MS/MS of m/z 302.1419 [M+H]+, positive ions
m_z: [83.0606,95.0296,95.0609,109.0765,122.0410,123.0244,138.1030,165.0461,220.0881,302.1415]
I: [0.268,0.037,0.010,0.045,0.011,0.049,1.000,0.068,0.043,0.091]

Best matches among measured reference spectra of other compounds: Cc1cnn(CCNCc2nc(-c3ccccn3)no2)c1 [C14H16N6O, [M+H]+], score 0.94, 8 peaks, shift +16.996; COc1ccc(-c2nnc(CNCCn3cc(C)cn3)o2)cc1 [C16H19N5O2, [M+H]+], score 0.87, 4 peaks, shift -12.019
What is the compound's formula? C15H16FN5O
Which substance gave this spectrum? {[5-(4-fluorophenyl)-1,3,4-oxadiazol-2-yl]methyl}[2-(4-methyl-1H-pyrazol-1-yl)ethyl]amine
Inferred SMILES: n1cc(C)cn1CCNCc1nnc(-c2ccc(F)cc2)o1
Instrument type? Bruker timsTOF Pro 2
CE: stepped 20/40/60 eV
CCS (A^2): 171.4
